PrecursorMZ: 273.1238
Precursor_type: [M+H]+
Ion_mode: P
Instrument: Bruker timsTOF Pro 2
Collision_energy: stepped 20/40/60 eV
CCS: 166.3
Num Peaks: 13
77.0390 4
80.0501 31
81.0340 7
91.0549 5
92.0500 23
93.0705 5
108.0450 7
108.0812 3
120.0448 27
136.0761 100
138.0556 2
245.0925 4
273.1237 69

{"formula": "C15H16N2O3", "smiles": "CCOc1cccc(COC(=O)c2cncc(C)c2)n1"}
